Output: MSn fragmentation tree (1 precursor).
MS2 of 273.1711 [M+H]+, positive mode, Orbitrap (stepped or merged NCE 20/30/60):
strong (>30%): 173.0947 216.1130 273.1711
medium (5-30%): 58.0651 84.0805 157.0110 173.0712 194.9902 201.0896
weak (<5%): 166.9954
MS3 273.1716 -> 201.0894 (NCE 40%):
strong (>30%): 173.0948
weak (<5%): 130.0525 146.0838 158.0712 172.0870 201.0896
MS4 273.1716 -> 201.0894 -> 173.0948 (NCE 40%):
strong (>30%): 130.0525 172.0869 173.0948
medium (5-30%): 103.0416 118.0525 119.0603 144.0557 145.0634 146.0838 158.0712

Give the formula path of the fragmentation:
C15H21N4O+ -(C4H10N)-> C11H11N3O+ -(CO)-> C10H11N3+
Proposed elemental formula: C15H20N4O. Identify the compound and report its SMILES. COc1ccc2nc(N3CCN(C)CC3)c(C)nc2c1.
